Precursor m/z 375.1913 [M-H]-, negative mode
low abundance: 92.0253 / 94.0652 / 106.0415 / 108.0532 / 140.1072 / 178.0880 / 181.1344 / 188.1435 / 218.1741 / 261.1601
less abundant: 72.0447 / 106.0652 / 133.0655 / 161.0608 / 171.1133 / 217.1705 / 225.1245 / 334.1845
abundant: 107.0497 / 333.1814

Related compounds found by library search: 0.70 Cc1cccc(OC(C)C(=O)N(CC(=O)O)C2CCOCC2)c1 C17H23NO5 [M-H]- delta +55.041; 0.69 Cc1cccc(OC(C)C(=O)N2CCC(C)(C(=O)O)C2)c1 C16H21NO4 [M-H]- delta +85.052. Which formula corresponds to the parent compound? C20H28N2O5. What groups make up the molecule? carboxylic acid, amide, benzene ring. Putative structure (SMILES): CC(=O)N(CC(=O)O)C1CCCN(C(=O)C(C)Oc2cccc(C)c2)CC1. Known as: 2-(N-{1-[2-(3-methylphenoxy)propanoyl]azepan-4-yl}acetamido)acetic acid. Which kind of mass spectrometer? Bruker timsTOF Pro 2. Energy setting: 40 eV. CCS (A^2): 189.5.
